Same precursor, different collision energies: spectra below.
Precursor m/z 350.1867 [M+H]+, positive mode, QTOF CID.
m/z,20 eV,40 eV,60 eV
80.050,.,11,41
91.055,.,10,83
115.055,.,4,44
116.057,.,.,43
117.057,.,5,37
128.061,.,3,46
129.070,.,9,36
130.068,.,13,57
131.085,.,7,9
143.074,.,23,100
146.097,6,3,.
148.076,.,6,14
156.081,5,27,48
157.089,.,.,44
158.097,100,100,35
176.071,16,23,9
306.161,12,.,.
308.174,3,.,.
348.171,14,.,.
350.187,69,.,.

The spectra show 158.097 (C11H12N+) as the strongest signal at low energy, with 143.074 (C10H9N+) taking its place at high energy.
Which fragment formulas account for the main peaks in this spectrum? 306.161 C19H20N3O+; 176.071 C10H10NO2+; 158.097 C11H12N+; 157.089 C11H11N+; 156.081 C11H10N+; 148.076 C9H10NO+; 143.074 C10H9N+; 129.070 C10H9+
So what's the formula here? C21H23N3O2
Can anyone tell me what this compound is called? N-{[3-(2,5-dihydro-1H-pyrrol-1-yl)phenyl]methyl}-3-acetamido-4-methylbenzamide
Structure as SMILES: N1(c2cccc(CNC(=O)c3ccc(C)c(NC(C)=O)c3)c2)CC=CC1
